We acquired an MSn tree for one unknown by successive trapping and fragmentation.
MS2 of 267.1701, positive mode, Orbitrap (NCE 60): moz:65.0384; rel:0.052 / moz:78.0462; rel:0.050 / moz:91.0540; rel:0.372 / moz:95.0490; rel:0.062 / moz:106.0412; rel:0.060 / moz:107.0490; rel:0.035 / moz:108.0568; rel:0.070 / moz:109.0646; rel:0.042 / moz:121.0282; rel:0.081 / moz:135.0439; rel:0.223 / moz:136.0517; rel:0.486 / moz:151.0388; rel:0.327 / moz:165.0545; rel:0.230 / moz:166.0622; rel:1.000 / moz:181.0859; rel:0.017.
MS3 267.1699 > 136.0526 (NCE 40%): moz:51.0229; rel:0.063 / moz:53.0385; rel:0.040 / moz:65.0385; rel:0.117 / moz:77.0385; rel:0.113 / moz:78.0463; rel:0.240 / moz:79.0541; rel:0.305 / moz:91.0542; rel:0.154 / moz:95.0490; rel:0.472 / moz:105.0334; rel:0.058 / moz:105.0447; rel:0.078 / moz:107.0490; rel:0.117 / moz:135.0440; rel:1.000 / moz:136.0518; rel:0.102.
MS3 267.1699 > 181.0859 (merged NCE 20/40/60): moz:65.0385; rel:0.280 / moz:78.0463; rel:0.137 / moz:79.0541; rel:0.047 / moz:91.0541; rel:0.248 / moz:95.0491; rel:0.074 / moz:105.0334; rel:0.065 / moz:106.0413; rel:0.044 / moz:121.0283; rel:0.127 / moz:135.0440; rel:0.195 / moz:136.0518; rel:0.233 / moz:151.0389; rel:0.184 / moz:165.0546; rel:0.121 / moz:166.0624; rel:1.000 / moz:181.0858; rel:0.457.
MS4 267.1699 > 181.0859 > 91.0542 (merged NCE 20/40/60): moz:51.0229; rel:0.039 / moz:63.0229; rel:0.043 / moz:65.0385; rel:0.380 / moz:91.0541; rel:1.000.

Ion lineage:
C14H23N2O3+ -(C6H15N2O)-> C8H8O2+
C14H23N2O3+ -(C4H10N2)-> C10H13O3+ -(C3H6O3)-> C7H7+
{"adduct": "[M+H]+", "formula": "C14H22N2O3", "class": "Phenylmethylamines", "smiles": "COc1ccc(CN2CCNCC2)c(OC)c1OC", "name": "Trimetazidine"}
